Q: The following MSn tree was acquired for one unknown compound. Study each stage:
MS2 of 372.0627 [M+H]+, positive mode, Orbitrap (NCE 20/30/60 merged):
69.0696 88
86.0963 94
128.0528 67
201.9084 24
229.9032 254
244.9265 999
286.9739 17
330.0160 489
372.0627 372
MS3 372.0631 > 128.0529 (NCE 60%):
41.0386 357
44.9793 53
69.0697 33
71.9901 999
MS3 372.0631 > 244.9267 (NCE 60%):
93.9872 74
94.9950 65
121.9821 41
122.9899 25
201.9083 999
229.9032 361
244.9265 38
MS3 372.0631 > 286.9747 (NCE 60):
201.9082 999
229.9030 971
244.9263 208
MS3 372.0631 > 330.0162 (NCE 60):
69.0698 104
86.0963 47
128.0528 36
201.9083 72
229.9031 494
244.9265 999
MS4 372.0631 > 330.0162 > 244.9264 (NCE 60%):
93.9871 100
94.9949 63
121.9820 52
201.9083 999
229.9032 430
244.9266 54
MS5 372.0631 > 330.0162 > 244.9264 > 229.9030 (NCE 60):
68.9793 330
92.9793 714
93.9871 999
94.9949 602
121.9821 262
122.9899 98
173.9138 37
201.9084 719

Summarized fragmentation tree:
C16H23BrNO2S+ -(C10H13BrO2)-> C6H10NS+
C16H23BrNO2S+ -(C8H17N)-> C8H6BrO2S+
C16H23BrNO2S+ -(C5H11N)-> C11H12BrO2S+
C16H23BrNO2S+ -(C3H6)-> C13H17BrNO2S+ -(C5H11N)-> C8H6BrO2S+ -(CH3)-> C7H3BrO2S+
formula: C16H22BrNO2S
smiles: C1CCCN(C(=S)c2cc(Br)c(OC(C)C)c(OC)c2)C1
